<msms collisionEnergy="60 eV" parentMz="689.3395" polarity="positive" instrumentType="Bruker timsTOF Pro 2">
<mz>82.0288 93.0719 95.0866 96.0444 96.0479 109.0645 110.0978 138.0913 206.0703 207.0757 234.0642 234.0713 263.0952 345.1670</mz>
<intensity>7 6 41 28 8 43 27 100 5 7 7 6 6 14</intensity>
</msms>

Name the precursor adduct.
[2M+H]+
Neutral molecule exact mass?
344.1649
Top-ranked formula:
C18H21FN4O2
Formula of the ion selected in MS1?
C36H43F2N8O4+
Top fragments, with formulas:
138.0913 C8H12NO+; 110.0978 C7H12N+; 109.0645 C7H9O+; 96.0444 C5H6NO+; 95.0866 C7H11+
Q: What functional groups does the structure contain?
urea, benzene ring, piperidine, pyrrolidine, aryl fluoride
Assigned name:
N-{1-[3-(3-fluorophenyl)-1,2,4-oxadiazol-5-yl]ethyl}-6,6-dimethyl-3-azabicyclo[3.1.0]hexane-3-carboxamide
Resolved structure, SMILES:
CC(NC(=O)N1CC2C(C1)C2(C)C)c1nc(-c2cccc(F)c2)no1
